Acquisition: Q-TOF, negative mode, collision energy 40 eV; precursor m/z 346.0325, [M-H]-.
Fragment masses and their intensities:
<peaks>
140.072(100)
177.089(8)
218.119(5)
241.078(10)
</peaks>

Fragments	140.072 C7H10NO2-
Formula	C14H15ClFNO4S
Smiles	O=C(O)C1CC2CCC1N2S(=O)(=O)Cc1c(F)cccc1Cl
